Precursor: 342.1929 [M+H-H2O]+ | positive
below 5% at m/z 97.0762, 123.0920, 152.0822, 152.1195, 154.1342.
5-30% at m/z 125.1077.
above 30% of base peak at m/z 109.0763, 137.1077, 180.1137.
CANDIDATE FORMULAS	C18H25N5O3 (+1.2 ppm), C17H29NO7 (+5.0 ppm), C10H30ClN9OS (-5.8 ppm); 40 CHNOPSFCl formulas within 10 ppm
FORMULA	C18H25N5O3
FRAGMENTS	180.1137 C9H14N3O+, 137.1077 C8H13N2+, 125.1077 C7H13N2+, 109.0763 C6H9N2+, 97.0762 C5H9N2+
GROUPS	amide, tertiary amine, morpholine, pyrazole
SMILES	c1(C(=O)NCC2OCCN(CC)C2c2ccnn2C)cc(C2CC2)on1
INSTRUMENT	Bruker timsTOF Pro 2
COLLISION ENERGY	40 eV
CCS	170.5
